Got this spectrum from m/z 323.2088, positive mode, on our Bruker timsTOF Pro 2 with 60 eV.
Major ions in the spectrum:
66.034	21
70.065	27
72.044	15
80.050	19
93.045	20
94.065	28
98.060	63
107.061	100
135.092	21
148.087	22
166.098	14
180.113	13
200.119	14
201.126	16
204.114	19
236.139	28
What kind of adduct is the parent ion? [M+H]+
What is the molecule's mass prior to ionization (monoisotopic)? 322.2005
Which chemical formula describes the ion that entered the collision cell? C16H27N4O3+
Q: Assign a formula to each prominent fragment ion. 236.139 C12H18N3O2+; 107.061 C6H7N2+; 98.060 C5H8NO+; 94.065 C6H8N+; 70.065 C4H8N+
Peak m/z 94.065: C6H8N+
Proposed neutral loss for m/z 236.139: C4H9NO
Molecular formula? C16H26N4O3
rdbe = 6
Detected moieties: amide, alcohol, methoxy, piperidine, pyrimidine
Connectivity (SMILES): COCc1nc(C)cc(N2CCCC(O)(CC(=O)N(C)C)C2)n1
Compound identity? 2-{3-hydroxy-1-[2-(methoxymethyl)-6-methylpyrimidin-4-yl]piperidin-3-yl}-N,N-dimethylacetamide
